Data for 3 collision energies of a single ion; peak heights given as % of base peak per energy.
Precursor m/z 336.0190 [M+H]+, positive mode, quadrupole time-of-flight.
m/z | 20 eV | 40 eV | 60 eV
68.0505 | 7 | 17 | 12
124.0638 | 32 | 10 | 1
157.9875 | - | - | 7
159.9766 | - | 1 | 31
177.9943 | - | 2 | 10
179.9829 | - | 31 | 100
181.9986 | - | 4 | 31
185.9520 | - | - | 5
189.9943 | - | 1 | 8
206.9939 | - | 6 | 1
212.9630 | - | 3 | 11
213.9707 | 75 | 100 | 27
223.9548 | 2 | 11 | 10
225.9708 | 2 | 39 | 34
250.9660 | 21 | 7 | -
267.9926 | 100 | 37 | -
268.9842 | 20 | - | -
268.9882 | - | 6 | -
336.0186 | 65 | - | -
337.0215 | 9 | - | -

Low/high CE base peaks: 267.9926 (C8H6ClF3N3S+) / 179.9829 (C6H2ClF3N+).
Question: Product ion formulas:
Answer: 267.9926 C8H6ClF3N3S+; 225.9708 C7H4ClF3NS+; 223.9548 C7H2ClF3NS+; 213.9707 C6H4ClF3NS+; 212.9630 C6H3ClF3NS+; 181.9986 C6H4ClF3N+; 179.9829 C6H2ClF3N+; 177.9943 C6H3F3NS+
Question: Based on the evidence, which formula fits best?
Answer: C12H9ClF3N3OS
Question: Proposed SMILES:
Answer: FC(F)(F)c1cnc(SCc2noc(C3CC3)n2)c(Cl)c1
